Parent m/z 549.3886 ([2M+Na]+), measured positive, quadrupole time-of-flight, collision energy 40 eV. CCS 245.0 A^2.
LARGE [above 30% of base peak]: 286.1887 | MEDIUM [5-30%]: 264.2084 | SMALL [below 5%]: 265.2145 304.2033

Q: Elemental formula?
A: C15H25N3O
Q: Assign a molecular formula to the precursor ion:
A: C30H50N6NaO2+
